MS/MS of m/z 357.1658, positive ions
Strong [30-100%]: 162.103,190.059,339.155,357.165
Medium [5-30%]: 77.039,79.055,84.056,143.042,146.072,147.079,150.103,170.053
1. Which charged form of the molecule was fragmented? [M+H]+
2. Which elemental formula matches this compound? C15H19F3N6O
3. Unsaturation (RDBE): 8
4. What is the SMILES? Cc1cc(C(F)(F)F)nc(NCC2CC(c3nncn3C)CC2O)n1
5. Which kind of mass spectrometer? Bruker timsTOF Pro 2
6. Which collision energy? 20/40/60 eV combined
7. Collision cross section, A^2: 182.9
